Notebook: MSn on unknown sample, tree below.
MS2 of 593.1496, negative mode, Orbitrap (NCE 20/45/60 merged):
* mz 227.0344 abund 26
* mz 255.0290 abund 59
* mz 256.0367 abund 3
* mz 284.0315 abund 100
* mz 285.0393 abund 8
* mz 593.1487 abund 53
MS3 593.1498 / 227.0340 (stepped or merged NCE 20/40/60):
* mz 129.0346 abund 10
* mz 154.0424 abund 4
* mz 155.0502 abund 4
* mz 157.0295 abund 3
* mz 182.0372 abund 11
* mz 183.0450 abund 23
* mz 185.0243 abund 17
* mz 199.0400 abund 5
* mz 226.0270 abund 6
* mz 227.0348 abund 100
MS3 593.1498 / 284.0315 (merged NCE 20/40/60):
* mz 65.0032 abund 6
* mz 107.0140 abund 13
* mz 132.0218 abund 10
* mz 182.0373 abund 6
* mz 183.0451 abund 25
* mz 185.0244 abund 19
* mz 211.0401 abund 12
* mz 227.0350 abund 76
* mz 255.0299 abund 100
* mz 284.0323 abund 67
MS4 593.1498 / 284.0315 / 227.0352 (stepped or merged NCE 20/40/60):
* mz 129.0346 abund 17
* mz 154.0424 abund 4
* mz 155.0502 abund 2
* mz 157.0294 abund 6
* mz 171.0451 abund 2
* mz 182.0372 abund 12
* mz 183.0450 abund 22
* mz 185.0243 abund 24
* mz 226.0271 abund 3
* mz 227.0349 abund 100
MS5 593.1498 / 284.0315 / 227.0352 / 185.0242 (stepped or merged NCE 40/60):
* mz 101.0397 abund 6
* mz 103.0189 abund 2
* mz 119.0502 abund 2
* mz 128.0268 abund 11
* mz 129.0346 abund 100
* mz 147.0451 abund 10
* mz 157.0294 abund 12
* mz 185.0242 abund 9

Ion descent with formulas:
C27H29O15-, minus C12H21O9 gives C15H8O6-
Question: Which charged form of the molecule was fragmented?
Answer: [M-H]-
Question: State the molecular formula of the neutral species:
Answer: C27H30O15
Question: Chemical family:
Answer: Flavonoid glycosides
Question: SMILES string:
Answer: CC1OC(OC2C(Oc3c(-c4ccc(O)cc4)oc4cc(O)cc(O)c4c3=O)OC(CO)C(O)C2O)C(O)C(O)C1O
Question: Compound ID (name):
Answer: kaempferol 3-neohesperidoside
Question: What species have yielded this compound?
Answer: Ginkgo biloba, Clitoria ternatea, Allium ursinum and others
